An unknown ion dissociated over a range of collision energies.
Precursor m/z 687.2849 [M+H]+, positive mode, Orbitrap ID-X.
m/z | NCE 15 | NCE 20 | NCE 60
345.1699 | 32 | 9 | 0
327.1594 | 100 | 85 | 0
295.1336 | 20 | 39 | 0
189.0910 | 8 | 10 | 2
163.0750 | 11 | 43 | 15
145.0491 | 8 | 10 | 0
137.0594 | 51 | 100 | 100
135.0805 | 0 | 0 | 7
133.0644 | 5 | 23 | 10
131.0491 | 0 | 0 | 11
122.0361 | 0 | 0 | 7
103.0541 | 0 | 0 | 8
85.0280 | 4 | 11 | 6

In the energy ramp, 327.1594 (C20H23O4+) starts as the base peak and 137.0594 (C8H9O2+) ends as it.
{"fragments": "345.1699 C20H25O5+, 327.1594 C20H23O4+, 295.1336 C19H19O3+, 189.0910 C12H13O2+, 163.0750 C10H11O2+, 145.0491 C6H9O4+, 137.0594 C8H9O2+, 133.0644 C9H9O+", "formula": "C32H46O16", "class": "Lignans, neolignans and related compounds / Lignan glycosides", "smiles": "COc1cc(CC(COC2OC(CO)C(O)C(O)C2O)C(COC2OC(CO)C(O)C(O)C2O)Cc2ccc(O)c(OC)c2)ccc1O", "name": "Secoisolariciresinol diglucoside", "main_genus": "Linum"}
